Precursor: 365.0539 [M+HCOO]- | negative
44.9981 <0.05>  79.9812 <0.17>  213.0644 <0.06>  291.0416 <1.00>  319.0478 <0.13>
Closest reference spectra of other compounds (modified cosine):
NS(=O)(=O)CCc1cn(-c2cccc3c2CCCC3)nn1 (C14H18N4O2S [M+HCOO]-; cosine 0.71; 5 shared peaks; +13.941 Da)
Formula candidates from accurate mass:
C13H9FN4O5 (0.0 ppm), C11H11F3N4O2S (+0.7 ppm), C12H15F2N2O2PS (-0.9 ppm), C14H13N2O5P (-1.6 ppm); 43 CHNOPSFCl formulas within 5 ppm
Elemental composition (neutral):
C11H11F3N4O2S
Precursor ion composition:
C12H12F3N4O4S-
Report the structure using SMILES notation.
NS(=O)(=O)CCc1cn(-c2ccccc2C(F)(F)F)nn1
MS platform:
Orbitrap ID-X
Which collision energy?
NCE 20
